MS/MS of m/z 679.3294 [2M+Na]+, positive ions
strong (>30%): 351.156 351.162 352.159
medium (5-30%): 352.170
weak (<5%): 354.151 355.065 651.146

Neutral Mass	328.1699
Formula	C18H21FN4O
Instrument	Bruker timsTOF Pro 2
Collision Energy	20 eV
